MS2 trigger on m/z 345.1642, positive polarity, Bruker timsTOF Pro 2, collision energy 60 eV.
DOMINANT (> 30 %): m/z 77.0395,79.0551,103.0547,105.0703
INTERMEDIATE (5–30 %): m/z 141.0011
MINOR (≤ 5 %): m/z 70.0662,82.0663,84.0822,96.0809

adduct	[M+H]+
formula	C19H24N2O2S
groups	tertiary amine, sulfonamide, benzene ring, pyrrolidine
smiles	O=S(=O)(NCC1CCN(CCc2ccccc2)C1)c1ccccc1
